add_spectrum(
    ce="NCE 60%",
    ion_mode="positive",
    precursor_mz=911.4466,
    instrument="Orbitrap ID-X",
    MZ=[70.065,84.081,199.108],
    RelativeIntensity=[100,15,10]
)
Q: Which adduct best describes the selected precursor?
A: [M+H]+
Q: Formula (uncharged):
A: C39H62N10O15
Q: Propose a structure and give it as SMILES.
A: CC(=O)NC(CCCCN)C(=O)N1CCCC1C(=O)NC(CO)C(=O)NC(CO)C(=O)N1CCCC1C(=O)N1CCCC1C(=O)NC(CCC(=O)O)C(=O)NC(CCC(N)=O)C(=O)O
